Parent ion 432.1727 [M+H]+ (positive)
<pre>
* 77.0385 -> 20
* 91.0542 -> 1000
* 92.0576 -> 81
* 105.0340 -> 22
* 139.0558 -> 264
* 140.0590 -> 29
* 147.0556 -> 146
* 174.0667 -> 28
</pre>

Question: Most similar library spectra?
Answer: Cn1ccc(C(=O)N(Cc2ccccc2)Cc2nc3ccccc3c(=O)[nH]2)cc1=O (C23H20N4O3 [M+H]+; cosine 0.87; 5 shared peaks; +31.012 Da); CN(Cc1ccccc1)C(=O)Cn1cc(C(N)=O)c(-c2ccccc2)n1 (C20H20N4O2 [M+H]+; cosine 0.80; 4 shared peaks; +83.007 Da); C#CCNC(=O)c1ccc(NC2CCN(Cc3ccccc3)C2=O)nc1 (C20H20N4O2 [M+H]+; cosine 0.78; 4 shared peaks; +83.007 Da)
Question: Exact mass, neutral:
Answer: 431.1645
Question: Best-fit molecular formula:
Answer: C25H22FN3O3
Question: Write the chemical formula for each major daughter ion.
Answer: 147.0556 C8H7N2O+; 139.0558 C8H8FO+; 91.0542 C7H7+
Question: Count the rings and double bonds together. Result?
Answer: 16
Question: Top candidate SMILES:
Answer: COc1ccc(CC(=O)N(Cc2ccccc2)Cc2nc3ccccc3c(=O)[nH]2)cc1F
Question: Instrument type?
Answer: Bruker timsTOF Pro 2
Question: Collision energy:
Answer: 60 eV
Question: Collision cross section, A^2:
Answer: 192.6
